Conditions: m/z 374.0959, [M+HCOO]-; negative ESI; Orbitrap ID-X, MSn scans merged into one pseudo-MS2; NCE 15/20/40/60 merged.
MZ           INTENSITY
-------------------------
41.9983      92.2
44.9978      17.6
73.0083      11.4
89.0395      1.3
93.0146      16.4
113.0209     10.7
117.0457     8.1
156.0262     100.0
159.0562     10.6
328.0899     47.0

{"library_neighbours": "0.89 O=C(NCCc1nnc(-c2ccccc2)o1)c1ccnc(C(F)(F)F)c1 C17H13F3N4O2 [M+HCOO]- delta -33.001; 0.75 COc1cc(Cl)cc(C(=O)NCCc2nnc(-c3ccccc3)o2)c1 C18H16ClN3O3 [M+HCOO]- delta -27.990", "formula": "C17H13F2N3O2", "fragments": "328.0899 C17H12F2N3O2-, 156.0262 C7H4F2NO-, 93.0146 C6H2F-, 73.0083 C6H-, 41.9983 CNO-", "neutral_losses": "CH2O2 (formic acid from the adduct) to 328.0899", "diagnostic_ions": "41.9983 = cyanate", "smiles": "O=C(NCCc1nnc(-c2ccccc2)o1)c1ccc(F)c(F)c1"}
